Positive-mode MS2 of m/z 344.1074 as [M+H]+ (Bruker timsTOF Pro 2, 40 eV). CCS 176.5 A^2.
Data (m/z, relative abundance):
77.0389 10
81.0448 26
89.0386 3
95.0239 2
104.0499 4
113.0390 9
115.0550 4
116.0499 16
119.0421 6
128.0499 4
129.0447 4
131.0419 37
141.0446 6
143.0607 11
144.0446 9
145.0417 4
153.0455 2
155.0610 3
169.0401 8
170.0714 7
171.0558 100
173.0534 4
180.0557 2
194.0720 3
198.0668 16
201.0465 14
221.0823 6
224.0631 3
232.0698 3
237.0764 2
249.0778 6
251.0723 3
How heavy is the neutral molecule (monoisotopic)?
343.0993
Top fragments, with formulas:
131.0419 C5H5F2N2+, 81.0448 C4H5N2+, 77.0389 C6H5+
Assign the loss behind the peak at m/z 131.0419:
C10H7N5O
Any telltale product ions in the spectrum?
77.0389 = phenyl
Predicted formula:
C15H11F2N7O
functional_groups:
benzene ring, imidazole, pyrazole
Molecular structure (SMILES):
O=c1c2cnn(-c3ccccc3)c2nnn1Cc1nccn1C(F)F
